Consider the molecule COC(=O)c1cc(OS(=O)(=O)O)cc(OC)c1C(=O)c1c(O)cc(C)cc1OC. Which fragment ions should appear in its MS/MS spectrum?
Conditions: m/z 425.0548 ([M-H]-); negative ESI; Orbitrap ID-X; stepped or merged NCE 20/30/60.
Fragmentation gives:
122.037; 8,
138.032; 5,
166.027; 50,
181.050; 100,
254.057; 3,
313.070; 22,
345.096; 20,
425.053; 22
